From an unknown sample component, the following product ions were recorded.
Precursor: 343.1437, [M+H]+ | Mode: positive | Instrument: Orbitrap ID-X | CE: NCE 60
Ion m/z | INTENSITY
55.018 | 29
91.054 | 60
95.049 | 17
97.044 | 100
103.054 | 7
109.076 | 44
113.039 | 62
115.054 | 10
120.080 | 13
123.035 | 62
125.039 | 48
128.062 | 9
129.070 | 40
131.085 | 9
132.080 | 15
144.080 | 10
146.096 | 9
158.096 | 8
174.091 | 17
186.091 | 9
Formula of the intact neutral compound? C19H19FN2O3. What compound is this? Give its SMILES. c1cccc(C2NC(=O)CCC2NC(=O)COc2ccc(F)cc2)c1.
